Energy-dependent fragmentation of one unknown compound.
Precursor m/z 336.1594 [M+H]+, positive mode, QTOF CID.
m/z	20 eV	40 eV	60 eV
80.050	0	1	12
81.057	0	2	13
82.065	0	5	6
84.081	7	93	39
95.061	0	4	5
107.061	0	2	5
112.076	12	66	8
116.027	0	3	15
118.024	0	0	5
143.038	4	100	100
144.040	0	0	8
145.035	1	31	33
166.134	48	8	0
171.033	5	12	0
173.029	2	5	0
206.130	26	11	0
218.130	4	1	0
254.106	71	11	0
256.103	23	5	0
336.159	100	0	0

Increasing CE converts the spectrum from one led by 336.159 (C16H23ClN5O+) to one led by 143.038 (C6H8ClN2+).
Which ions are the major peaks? 254.106 C12H17ClN3O+; 206.130 C11H16N3O+; 171.033 C7H8ClN2O+; 166.134 C9H16N3+; 143.038 C6H8ClN2+; 112.076 C6H10NO+; 84.081 C5H10N+; 81.057 C5H7N+. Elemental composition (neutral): C16H22ClN5O. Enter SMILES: Cc1cnn(CC2CCCN2C(=O)Cn2nc(C)c(Cl)c2C)c1.
